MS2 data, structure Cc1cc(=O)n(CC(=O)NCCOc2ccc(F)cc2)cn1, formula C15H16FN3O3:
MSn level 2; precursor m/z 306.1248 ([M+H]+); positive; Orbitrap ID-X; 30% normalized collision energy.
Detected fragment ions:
strong (>30%): 111.0552 151.0501 306.1251
medium (5-30%): 44.0495 84.0443 123.0552 141.0658
weak (<5%): 55.0178 150.0421 196.0768
